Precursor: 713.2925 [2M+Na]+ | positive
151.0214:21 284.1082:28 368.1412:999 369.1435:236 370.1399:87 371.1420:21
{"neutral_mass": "345.1511", "formula": "C18H23N3O2S", "smiles": "C1CCCC(NC(=O)c2cc3c(s2)CCC3)(c2noc(C)n2)CC1", "name": "N-[1-(5-methyl-1,2,4-oxadiazol-3-yl)cycloheptyl]-4H,5H,6H-cyclopenta[b]thiophene-2-carboxamide", "instrument": "Bruker timsTOF Pro 2", "collision_energy": "40 eV", "ccs": "275.2"}
